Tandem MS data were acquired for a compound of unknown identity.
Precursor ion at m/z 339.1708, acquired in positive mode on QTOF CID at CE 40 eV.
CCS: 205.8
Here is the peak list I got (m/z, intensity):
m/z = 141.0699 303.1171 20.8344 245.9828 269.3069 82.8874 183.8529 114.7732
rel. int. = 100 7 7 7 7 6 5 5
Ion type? [M+H]+. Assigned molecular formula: C20H22N2O3. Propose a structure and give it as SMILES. O=C1CC(C(=O)N2CC(OCc3cccc4ccccc34)C2)CCN1.
